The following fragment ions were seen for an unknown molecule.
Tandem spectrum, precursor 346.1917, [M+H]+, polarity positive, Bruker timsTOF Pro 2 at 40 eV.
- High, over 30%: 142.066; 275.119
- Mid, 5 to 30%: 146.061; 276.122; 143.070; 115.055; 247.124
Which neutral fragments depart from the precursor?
C4H9N (pyrrolidine) to 275.119
Give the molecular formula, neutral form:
C22H23N3O
What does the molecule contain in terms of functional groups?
amide, aniline nitrogen, benzene ring, pyridine, pyrrolidine
Compound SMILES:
Cc1cccc(NCc2cnc3ccccc3c2)c1C(=O)N1CCCC1
Putative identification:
3-methyl-2-(pyrrolidine-1-carbonyl)-N-[(quinolin-3-yl)methyl]aniline
